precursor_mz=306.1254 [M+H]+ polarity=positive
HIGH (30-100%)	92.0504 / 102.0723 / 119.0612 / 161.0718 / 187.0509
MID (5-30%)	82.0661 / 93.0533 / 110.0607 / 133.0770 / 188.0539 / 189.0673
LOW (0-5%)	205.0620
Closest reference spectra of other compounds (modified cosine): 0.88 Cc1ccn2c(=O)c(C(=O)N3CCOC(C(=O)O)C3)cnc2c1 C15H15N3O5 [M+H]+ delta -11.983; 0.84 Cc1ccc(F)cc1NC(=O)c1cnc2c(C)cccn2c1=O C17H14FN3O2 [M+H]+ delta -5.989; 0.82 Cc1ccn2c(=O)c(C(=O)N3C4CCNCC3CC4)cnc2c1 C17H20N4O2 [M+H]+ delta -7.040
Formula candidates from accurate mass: C8H22ClFN5O2P (-0.8 ppm), C15H16FN3O3 (+1.8 ppm), C13H21FNO4P (-3.6 ppm); 41 CHNOPSFCl formulas within 10 ppm
Molecular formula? C15H16FN3O3
Propose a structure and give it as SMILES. Cc1ccn2c(=O)c(C(=O)N3CC(F)CC3CO)cnc2c1
Instrument: Bruker timsTOF Pro 2
Energy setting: 40 eV
CCS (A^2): 169.8
